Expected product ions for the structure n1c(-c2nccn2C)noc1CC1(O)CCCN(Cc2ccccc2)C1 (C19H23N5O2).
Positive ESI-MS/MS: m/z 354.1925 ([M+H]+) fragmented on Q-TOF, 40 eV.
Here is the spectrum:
190.123: 4.6%
188.144: 3.0%
186.128: 11.9%
172.113: 2.4%
165.077: 5.1%
123.067: 26.1%
91.055: 100.0%
Collision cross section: 182.1
